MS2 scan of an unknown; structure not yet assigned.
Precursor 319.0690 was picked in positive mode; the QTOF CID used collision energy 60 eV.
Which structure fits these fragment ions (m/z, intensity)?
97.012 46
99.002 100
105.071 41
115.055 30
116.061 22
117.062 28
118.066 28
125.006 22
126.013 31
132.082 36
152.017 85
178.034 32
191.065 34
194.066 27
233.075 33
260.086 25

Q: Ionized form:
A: [M+H]+
Q: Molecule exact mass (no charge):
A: 318.0609
Q: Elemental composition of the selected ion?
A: C14H15N4OS2+
Q: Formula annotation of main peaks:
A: 233.075 C12H13N2OS+; 191.065 C10H11N2S+; 99.002 C3H3N2S+
Q: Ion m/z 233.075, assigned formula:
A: C12H13N2OS+
Q: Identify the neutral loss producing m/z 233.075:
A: C2H2N2S
Q: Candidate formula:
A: C14H14N4OS2
Q: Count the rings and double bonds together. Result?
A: 10
Q: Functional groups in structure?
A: thiophene; pyrimidine
Q: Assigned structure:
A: CC1CCc2c(sc3nc(Cc4cnsn4)[nH]c(=O)c23)C1
